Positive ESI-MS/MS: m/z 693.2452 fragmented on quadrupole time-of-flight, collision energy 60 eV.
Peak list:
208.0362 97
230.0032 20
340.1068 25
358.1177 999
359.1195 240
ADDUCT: [2M+Na]+
FORMULA: C19H17N3O3
FRAGMENTS: 208.0362 C11H7NNaO2+
SMILES: O=C(Cn1ccc2ccccc2c1=O)Nc1cccc(C(=O)NC)c1
